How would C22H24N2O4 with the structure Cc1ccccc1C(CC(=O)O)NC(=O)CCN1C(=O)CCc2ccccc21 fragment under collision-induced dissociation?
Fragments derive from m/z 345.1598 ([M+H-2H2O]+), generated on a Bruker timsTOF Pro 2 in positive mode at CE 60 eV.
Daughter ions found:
139.051 | 0.604;
121.040 | 1.000;
111.056 | 0.026;
94.029 | 0.024;
93.045 | 0.093;
78.034 | 0.228;
71.050 | 0.020;
66.035 | 0.040
